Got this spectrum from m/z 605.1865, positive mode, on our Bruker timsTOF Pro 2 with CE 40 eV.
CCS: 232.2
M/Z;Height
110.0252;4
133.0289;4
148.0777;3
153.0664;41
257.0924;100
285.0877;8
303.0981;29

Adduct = [2M+H]+
Formula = C15H14N2O5
Precursor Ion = C30H29N4O10+
Fragments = 303.0981 C15H15N2O5+; 285.0877 C15H13N2O4+; 257.0924 C14H13N2O3+; 153.0664 C7H9N2O2+; 133.0289 C8H5O2+; 110.0252 C5H4NO2+
Smiles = Cc1ocnc1C(=O)N1CCOc2ccccc2C1C(=O)O
Name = 4-(5-methyl-1,3-oxazole-4-carbonyl)-2,3,4,5-tetrahydro-1,4-benzoxazepine-5-carboxylic acid
